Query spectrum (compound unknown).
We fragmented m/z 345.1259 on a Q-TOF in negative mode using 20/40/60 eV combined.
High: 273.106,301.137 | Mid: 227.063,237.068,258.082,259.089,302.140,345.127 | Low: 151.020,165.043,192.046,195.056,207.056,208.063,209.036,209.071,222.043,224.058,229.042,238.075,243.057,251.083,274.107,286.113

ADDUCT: [M-H]-
FORMULA: C18H19FN2O4
SMILES: COc1cc(F)cc(OC)c1C=Cc1ncc(C(=O)O)c(C(C)C)n1
